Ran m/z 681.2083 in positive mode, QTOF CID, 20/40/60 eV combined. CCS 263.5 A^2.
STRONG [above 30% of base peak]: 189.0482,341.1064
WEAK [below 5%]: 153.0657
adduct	[2M+H]+
neutral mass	340.0994
formula	C17H16N4O2S
fragments	341.1064 C17H17N4O2S+; 189.0482 C10H9N2S+
smiles	Cc1cc(C(=O)NC(C)c2nc(-c3cccnc3)cs2)cc(O)n1
name	2-hydroxy-6-methyl-N-{1-[4-(pyridin-3-yl)-1,3-thiazol-2-yl]ethyl}pyridine-4-carboxamide
